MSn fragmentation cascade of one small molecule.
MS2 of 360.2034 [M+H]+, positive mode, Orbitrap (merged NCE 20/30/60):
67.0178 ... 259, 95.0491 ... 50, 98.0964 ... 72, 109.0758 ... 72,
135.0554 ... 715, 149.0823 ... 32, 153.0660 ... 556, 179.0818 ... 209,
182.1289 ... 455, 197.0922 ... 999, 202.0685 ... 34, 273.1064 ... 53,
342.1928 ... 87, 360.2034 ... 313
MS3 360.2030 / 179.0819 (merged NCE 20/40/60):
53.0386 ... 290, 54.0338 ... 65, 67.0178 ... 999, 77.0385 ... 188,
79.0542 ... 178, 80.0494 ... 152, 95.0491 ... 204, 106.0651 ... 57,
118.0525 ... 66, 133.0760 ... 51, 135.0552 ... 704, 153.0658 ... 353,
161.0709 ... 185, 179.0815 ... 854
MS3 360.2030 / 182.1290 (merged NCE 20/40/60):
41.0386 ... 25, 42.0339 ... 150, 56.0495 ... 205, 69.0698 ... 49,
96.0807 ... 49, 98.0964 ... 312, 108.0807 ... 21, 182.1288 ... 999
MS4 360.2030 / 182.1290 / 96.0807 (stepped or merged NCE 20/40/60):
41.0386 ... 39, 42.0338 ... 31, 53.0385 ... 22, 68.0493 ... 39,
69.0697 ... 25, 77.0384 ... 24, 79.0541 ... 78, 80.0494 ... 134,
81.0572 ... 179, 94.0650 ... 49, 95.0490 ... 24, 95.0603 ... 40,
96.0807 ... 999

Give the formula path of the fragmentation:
C18H26N5O3+, minus C9H15N3O gives C9H11N2O2+
C18H26N5O3+, minus C9H10N2O2 gives C9H16N3O+, minus C3H6N2O gives C6H10N+
1. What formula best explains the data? C18H25N5O3
2. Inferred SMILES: Cc1noc(C2(C)CCN(C(=O)c3n[nH]c4c3CC(C)OC4C)CC2)n1
